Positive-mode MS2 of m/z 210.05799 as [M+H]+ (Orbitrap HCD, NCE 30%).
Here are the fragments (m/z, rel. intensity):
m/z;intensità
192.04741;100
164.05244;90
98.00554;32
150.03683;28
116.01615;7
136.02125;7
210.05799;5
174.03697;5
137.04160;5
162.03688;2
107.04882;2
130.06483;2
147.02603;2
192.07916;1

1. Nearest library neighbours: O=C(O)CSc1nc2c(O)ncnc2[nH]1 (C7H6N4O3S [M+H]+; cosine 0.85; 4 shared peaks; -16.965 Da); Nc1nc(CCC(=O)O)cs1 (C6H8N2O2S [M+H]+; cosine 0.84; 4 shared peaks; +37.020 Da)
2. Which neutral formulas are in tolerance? C10H11NO2S (-1.6 ppm), C5H12ClN5S (+2.5 ppm), C8H5F2N5 (-2.8 ppm), C7H9F2NO4 (+3.6 ppm)
3. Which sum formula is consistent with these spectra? C10H11NO2S
4. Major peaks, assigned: 192.04741 C10H10NOS+; 174.03697 C10H8NS+; 164.05244 C9H10NS+; 150.03683 C8H8NS+; 137.04160 C8H9S+; 136.02125 C7H6NS+; 98.00554 C4H4NS+
5. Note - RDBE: 6
6. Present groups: carboxylic acid, thiazole
7. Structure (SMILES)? O=C(O)C1C2CCC1(c1cscn1)C2
